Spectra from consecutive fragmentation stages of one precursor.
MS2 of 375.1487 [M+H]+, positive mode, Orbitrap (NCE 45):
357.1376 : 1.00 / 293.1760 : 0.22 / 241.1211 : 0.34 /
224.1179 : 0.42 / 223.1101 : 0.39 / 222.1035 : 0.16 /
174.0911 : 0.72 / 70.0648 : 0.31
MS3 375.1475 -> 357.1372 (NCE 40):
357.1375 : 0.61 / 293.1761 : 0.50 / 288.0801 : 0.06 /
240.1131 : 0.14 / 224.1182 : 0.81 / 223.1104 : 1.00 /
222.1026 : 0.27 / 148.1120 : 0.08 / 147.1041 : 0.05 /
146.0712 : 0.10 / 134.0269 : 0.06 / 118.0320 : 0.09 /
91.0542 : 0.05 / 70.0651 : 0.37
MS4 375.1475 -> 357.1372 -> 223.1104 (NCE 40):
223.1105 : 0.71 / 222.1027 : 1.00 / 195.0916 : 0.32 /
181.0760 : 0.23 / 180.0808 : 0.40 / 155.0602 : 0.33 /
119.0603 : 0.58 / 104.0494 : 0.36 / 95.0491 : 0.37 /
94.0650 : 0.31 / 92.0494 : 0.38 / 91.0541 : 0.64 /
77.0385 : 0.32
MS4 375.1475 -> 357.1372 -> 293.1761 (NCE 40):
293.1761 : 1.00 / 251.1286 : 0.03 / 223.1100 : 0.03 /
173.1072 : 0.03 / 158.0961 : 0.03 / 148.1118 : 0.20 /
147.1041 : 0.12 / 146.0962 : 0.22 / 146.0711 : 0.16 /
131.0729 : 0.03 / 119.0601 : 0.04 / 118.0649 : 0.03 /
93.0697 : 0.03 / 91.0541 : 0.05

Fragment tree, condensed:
C18H23N4O3S+ -(H2O)-> C18H21N4O2S+ -(C4H8NO2S)-> C14H13N3+
Formula: C18H22N4O3S
Smiles: Cc1c(NC(=O)c2ccc(S(=O)(=O)N3CCCC3)cc2)n[nH]c1C1CC1
